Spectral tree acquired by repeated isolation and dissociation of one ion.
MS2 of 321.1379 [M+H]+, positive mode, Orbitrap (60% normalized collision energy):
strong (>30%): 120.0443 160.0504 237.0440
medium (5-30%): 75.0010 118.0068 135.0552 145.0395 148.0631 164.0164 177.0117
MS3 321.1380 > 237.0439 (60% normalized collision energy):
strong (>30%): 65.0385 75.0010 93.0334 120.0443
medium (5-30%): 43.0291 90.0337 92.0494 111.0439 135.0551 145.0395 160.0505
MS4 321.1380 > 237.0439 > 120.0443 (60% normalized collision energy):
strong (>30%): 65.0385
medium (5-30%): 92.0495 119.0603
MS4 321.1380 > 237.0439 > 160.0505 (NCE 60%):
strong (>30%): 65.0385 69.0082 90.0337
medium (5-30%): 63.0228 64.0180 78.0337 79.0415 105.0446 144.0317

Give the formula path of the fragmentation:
C15H21N4O2S+ -(C6H12)-> C9H9N4O2S+
1. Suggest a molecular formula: C15H20N4O2S
2. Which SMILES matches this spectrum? CCCSc1n[nH]c(=O)nc1Nc1ccccc1OC(C)C
